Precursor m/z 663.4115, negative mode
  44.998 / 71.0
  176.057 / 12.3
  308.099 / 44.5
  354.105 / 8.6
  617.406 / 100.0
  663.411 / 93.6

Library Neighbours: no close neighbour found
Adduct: [M+HCOO]-
Formula: C36H58O8
Fragments: 617.406 C36H57O8-, 44.998 CHO2-
Np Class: Terpenoids > Triterpenoids > Oleanane triterpenoids
Smiles: C1CC2(C)C(CCC3(C)C2C=CC2=C4CC(C)(C)CCC4(CO)C(O)CC23C)C(C)(CO)C1OC1OC(C)C(O)C(O)C1O
Name: Prosapogenin D
Instrument: Orbitrap ID-X
Collision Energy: NCE 20%
